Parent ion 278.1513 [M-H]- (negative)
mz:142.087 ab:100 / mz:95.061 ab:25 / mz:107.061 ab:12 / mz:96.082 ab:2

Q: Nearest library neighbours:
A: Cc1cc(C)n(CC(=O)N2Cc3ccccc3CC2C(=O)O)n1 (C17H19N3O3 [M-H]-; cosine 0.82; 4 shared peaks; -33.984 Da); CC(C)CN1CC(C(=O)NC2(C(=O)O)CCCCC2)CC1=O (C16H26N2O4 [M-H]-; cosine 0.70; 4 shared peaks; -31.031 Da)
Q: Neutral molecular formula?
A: C14H21N3O3
Q: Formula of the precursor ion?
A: C14H20N3O3-
Q: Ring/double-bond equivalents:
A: 6
Q: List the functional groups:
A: carboxylic acid; amide; pyrazole
Q: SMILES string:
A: Cc1cc(C)n(CC(=O)NC2(C(=O)O)CCCCC2)n1
Q: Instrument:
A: Bruker timsTOF Pro 2
Q: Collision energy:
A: 60 eV
Q: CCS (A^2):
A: 171.3
